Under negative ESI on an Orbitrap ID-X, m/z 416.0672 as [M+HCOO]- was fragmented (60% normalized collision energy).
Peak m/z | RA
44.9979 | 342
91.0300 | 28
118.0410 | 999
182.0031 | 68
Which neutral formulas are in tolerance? C16H13N5O4S (+0.5 ppm), C12H16ClF2N3O6 (-1.5 ppm), C10H16Cl2FN7O3 (+3.8 ppm); 74 CHNOPSFCl formulas within 5 ppm
Which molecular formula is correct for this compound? C16H13N5O4S
Major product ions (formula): 182.0031 C6H4N3O2S-; 118.0410 C6H4N3-
Identify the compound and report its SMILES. N#CCN(c1ccc2c(c1)OCCO2)S(=O)(=O)c1ccc2nncn2c1
Molecule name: N-(CYANOMETHYL)-N-(2,3-DIHYDRO-1,4-BENZODIOXIN-6-YL)-[1,2,4]TRIAZOLO[4,3-A]PYRIDINE-6-SULFONAMIDE
